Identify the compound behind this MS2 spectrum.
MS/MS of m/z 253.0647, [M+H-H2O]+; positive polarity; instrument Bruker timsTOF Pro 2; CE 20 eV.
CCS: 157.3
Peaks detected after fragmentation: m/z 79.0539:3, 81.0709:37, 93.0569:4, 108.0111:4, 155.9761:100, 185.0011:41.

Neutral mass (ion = [M+H-H2O]+): 253.0647 + 17.0033 = 270.0680 Da.
Against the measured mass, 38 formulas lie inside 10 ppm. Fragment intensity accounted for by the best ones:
C11H12ClFN4O -1.4 ppm, 100%
C11H14N2O4S +2.1 ppm, 100%
C6H15ClN6O2S +5.2 ppm, 100%
Equal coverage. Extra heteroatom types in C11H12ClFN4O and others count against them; C11H14N2O4S stands (+2.1 ppm, RDBE 6).
Fragments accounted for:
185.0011 C6H5N2O3S+, loss of C5H8
155.9761 C5H2NO3S+, loss of C6H11N
108.0111 C2H6NO2S+, loss of C9H7NO
81.0709 C6H9+, loss of C5H4N2O3S
79.0539 C6H7+, loss of C5H6N2O3S
We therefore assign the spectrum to N#Cc1ccc(S(=O)(=O)NCC2(O)CCCC2)o1, a compound of formula C11H14N2O4S.
